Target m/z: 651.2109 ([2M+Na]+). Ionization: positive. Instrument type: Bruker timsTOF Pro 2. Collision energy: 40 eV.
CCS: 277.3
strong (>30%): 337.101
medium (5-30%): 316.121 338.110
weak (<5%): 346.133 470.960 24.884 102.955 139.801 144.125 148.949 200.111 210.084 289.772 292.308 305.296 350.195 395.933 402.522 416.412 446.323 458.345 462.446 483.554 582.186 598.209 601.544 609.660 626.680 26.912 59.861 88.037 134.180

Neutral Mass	314.1103
Formula	C12H13F3N6O
Smiles	CCN(c1cc(C(F)(F)F)nc2ncnn12)C1CCNC1=O
